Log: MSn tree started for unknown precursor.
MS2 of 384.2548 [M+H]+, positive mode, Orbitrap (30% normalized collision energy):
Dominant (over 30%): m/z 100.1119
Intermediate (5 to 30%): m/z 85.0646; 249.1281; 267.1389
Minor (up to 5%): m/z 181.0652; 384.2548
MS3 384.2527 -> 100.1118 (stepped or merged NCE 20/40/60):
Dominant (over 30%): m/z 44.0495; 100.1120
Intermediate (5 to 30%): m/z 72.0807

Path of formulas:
C24H34NO3+ -(C18H20O3)-> C6H14N+
- Elemental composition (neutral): C24H33NO3
- Molecule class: Benzenoids / Naphthalenes
- Structure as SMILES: CCN(CC)CCOC(=O)C(Cc1cccc2ccccc12)CC1CCCO1
